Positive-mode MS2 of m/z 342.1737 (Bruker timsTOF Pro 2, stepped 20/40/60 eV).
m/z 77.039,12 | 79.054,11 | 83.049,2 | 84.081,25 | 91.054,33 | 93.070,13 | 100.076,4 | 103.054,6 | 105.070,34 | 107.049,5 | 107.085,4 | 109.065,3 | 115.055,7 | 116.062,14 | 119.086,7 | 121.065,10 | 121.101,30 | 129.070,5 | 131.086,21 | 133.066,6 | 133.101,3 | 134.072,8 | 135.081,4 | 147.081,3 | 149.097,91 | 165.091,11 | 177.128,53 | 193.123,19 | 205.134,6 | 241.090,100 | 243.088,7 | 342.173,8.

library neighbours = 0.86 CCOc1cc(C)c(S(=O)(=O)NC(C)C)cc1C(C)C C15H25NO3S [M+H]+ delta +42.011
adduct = [M+H]+
neutral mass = 341.1661
candidate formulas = C17H27NO4S (+1.0 ppm), C12H28ClN5O2S (+3.5 ppm), C19H29Cl2N (-3.8 ppm), C21H19N5 (+7.0 ppm), C17H28ClN3S (-8.3 ppm); 36 CHNOPSFCl formulas within 10 ppm
formula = C17H27NO4S
fragments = 241.090 C12H17O3S+; 177.128 C12H17O+; 149.097 C10H13O+; 131.086 C10H11+; 121.101 C9H13+; 105.070 C8H9+; 91.054 C7H7+; 84.081 C5H10N+
smiles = c1(C)cc(OCC)c(C(C)C)cc1S(=O)(=O)NCC1CCCO1
